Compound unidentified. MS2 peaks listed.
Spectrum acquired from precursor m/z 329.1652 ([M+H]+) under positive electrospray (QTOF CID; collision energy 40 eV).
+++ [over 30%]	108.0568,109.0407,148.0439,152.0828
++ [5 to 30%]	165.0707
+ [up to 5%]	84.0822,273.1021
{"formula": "C14H24N4O3S", "groups": "amide, sulfonamide, pyrazole", "smiles": "Cc1cc(C(=O)NCCN2CCCS2(=O)=O)nn1C(C)(C)C"}
